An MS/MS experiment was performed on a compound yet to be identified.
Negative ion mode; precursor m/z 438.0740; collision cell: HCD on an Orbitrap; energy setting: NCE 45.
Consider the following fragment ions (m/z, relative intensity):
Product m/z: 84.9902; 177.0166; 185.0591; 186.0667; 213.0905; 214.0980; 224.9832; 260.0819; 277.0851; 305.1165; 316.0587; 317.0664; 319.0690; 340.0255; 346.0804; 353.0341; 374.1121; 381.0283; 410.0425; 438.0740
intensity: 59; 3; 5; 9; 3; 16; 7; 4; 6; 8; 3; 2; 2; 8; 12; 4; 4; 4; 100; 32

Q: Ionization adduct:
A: [M-H]-
Q: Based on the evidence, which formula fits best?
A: C19H16F3N3O4S
Q: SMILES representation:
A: CCOc1ccc(-c2cccc(NS(=O)(=O)c3ccc(OC(F)(F)F)cc3)c2)nn1
